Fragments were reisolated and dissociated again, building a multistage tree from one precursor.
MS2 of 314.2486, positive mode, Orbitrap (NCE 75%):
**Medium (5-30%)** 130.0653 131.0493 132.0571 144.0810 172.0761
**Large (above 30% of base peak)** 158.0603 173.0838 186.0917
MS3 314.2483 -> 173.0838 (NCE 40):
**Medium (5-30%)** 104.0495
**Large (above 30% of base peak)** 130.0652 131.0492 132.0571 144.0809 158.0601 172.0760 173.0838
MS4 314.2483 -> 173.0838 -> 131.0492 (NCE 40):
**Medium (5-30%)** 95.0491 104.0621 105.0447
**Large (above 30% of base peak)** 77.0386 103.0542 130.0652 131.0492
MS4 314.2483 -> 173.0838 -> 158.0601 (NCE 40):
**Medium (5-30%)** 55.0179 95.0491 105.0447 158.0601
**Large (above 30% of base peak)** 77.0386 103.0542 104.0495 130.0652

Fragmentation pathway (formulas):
C21H32NO+ -(C10H21)-> C11H11NO+ -(C2H4N)-> C9H7O+
C21H32NO+ -(C10H21)-> C11H11NO+ -(CH3)-> C10H8NO+
- Which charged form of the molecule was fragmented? [M+H]+
- Neutral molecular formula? C21H31NO
- Identify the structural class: Organoheterocyclic compounds > Quinolines and derivatives > Quinolones and derivatives
- Write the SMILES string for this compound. CCCCCCCCCCCc1cc(=O)c2ccccc2n1C
- What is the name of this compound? 1-Methyl-2-undecylquinolin-4(1H)-one
- Which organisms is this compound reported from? Tetradium ruticarpum
